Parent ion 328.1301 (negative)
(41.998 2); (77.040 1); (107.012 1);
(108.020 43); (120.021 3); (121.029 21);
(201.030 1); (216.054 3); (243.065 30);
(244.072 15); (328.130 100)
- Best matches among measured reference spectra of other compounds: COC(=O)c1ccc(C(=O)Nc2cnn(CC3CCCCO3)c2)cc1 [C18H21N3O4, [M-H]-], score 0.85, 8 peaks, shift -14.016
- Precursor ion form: [M-H]-
- Neutral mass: 329.1376
- Which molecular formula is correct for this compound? C17H19N3O4
- Major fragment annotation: 244.072 C12H10N3O3-, 121.029 C7H5O2-, 108.020 C4H2N3O-
- Assigned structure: COC(=O)c1ccc(C(=O)Nc2cnn(C3CCOCC3)c2)cc1
- Which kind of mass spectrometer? Orbitrap ID-X, MSn scans merged into one pseudo-MS2
- Collision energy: stepped or merged NCE 20/40/45/60
